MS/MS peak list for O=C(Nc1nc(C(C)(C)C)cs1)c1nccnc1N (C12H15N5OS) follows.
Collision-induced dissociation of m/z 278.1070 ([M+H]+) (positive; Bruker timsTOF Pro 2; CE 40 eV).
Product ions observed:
67.030 6
94.041 57 C4H4N3+
122.036 6 C5H4N3O+
141.049 3 C6H9N2S+
142.057 11 C6H10N2S+
157.081 100 C7H13N2S+
159.077 6
183.060 4 C8H11N2OS+
260.097 3 C12H14N5S+
Collision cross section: 163.6
